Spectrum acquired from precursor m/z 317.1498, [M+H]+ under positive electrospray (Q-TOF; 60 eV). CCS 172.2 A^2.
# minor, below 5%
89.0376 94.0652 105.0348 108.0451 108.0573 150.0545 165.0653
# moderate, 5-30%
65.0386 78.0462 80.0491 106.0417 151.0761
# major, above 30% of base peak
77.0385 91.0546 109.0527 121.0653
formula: C17H20N2O4
fragments: 151.0761 C9H11O2+; 121.0653 C8H9O+; 109.0527 C6H7NO+; 106.0417 C7H6O+; 91.0546 C7H7+; 80.0491 C5H6N+; 78.0462 C6H6+; 77.0385 C6H5+
diagnostic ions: 121.0653 = methoxybenzyl; 91.0546 = benzyl/tropylium; 77.0385 = phenyl
rdbe: 9
groups: amide, methoxy, benzene ring, pyridine
smiles: COc1ccc(CN(C)C(=O)c2ccn(C)c(=O)c2)c(OC)c1
name: N-[(2,4-dimethoxyphenyl)methyl]-N,1-dimethyl-2-oxo-1,2-dihydropyridine-4-carboxamide
